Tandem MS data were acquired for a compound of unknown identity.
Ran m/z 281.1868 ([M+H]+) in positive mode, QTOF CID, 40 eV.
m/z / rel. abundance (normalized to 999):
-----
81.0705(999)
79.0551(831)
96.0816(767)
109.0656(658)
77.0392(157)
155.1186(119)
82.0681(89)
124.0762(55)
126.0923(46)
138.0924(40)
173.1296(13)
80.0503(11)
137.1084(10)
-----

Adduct [M+H]+ -> M = 281.1868 - 1.0073 = 280.1795 Da
Even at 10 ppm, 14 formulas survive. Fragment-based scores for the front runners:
C15H24N2O3 +3.0 ppm, 93%
C13H21FN6 -5.9 ppm, 73%
C9H25N6O2P +6.6 ppm, 70%
C8H21FN8O2 +8.5 ppm, 50%
C10H22F2N6O -10.0 ppm, 49%
Note: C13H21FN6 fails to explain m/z 109.0656, but C15H24N2O3 accounts for it as C7H9O+.
Formula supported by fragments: C15H24N2O3, +3.0 ppm, RDBE 5.
Major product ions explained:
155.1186 C8H15N2O+, loss of C7H10O2
138.0924 C8H12NO+, loss of C7H13NO2
126.0923 C7H12NO+, loss of C8H13NO2
124.0762 C7H10NO+, loss of C8H15NO2
109.0656 C7H9O+, loss of C8H16N2O2
96.0816 C6H10N+, loss of C9H15NO3
81.0705 C6H9+, loss of C9H16N2O3
79.0551 C6H7+, loss of C9H18N2O3
77.0392 C6H5+, loss of C9H20N2O3
Suggested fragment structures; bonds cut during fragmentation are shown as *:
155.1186 *N1CCCC(*)(CC(=O)NC)C1
124.0762 *N(*)C(=O)C(C)=C1CCC1
109.0656 *C(=O)C(C)=C1CCC1
81.0705 *C(C)=C1CCC1
Pretty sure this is 2-[1-(2-cyclobutylidenepropanoyl)-3-hydroxypiperidin-3-yl]-N-methylacetamide, C15H24N2O3, SMILES CNC(=O)CC1(O)CCCN(C(=O)C(C)=C2CCC2)C1.
